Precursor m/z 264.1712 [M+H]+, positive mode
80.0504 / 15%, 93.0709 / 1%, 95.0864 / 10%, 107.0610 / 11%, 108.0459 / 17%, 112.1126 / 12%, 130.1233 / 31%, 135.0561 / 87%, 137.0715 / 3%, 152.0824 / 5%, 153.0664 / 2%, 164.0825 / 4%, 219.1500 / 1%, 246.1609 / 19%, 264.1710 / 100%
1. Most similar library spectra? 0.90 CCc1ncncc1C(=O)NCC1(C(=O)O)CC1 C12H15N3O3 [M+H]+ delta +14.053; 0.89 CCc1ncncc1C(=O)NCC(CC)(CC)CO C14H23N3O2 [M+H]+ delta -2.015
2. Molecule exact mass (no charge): 263.1634
3. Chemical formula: C14H21N3O2
4. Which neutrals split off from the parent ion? H2O (water) to 246.1609
5. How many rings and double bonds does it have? 6
6. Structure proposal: CCc1ncncc1C(=O)NCC1CCCCC1O
7. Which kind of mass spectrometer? Bruker timsTOF Pro 2
8. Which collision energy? 20/40/60 eV combined
9. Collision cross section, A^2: 167.9
